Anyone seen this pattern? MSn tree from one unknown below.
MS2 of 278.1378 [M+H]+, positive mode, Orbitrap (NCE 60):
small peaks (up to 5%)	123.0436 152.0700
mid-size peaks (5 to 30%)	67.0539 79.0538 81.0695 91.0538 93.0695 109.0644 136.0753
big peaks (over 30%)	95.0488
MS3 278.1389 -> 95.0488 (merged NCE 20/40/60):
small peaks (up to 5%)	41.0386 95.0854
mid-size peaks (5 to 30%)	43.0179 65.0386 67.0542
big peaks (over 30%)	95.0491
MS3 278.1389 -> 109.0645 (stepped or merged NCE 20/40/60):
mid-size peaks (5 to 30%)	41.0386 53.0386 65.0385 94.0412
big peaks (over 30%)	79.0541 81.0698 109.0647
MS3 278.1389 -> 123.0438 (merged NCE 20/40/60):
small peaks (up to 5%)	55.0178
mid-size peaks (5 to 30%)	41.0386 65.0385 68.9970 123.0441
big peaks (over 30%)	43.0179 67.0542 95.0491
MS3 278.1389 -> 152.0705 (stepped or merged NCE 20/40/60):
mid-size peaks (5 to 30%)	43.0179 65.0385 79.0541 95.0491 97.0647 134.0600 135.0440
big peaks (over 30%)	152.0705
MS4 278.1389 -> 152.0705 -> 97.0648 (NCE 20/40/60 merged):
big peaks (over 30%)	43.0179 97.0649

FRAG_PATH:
C15H20NO4+ -(C9H13NO3)-> C6H7O+
C15H20NO4+ -(C8H11NO3)-> C7H9O+
C15H20NO4+ -(C8H13NO2)-> C7H7O2+
C15H20NO4+ -(C7H10O2)-> C8H10NO2+ -(C2HNO)-> C6H9O+
Q: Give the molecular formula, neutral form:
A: C15H19NO4
Q: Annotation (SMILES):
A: Cc1ccc(CC(=O)N2CCC3(CC2)CC3C(=O)O)o1
